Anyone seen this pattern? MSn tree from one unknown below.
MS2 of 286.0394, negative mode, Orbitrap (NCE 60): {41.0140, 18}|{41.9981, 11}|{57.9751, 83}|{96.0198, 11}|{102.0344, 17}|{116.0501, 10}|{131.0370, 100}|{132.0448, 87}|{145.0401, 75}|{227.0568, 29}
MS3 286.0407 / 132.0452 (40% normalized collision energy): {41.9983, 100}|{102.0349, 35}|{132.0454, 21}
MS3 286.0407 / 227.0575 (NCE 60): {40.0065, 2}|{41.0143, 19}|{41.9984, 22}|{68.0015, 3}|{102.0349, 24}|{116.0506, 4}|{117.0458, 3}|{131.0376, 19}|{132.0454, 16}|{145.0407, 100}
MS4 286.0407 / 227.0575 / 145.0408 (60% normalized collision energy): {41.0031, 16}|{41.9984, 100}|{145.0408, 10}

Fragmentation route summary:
C12H8N5O2S-, minus CHNS gives C11H7N4O2-, minus C3H2N2O gives C8H5N2O-
Question: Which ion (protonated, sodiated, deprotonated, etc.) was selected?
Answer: [M-H]-
Question: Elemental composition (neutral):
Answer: C12H9N5O2S
Question: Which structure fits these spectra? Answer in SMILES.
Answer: C(=O)(Cn1ncc2ccccc2c1=O)Nc1nncs1
